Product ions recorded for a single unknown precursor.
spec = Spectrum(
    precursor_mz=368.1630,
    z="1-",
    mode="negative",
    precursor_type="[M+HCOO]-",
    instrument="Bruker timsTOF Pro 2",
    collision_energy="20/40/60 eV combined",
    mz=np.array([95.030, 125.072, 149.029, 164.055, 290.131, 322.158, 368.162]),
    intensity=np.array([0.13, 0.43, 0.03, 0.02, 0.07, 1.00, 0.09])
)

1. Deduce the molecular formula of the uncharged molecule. C16H22FN3O3
2. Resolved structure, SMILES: COC(=O)N1CCCC(NC(=O)NC(C)c2ccc(F)cc2)C1
